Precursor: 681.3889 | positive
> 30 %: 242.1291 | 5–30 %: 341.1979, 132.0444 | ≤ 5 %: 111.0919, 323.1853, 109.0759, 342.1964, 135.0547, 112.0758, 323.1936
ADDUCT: [2M+H]+
FORMULA: C19H24N4O2
SMILES: CCc1cc(C(=O)Nc2cccc(CN3CCCCC3=O)c2)n(C)n1
NAME: 3-ethyl-1-methyl-N-{3-[(2-oxopiperidin-1-yl)methyl]phenyl}-1H-pyrazole-5-carboxamide
INSTRUMENT: Bruker timsTOF Pro 2
COLLISION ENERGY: 60 eV
CCS: 252.2
